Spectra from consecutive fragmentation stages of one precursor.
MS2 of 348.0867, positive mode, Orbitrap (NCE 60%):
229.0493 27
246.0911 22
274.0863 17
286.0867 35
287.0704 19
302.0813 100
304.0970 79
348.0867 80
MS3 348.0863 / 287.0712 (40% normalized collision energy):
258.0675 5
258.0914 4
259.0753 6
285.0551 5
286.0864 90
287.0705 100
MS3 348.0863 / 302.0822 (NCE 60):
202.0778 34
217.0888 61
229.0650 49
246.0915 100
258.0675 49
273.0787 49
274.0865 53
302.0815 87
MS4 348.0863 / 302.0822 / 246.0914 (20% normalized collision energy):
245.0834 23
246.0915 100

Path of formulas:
C20H14NO5+, minus CH3NO2 gives C19H11O3+
C20H14NO5+, minus CH2O2 gives C19H12NO3+, minus C2O2 gives C17H12NO+
- Which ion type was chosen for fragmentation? [M+H]+
- Top-ranked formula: C20H13NO5
- Elucidated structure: c1(O)ccc2c(c1)Oc1cc(O)ccc1C21OC(=O)c2ccc(N)cc21
- Compound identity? 6-Aminofluorescein
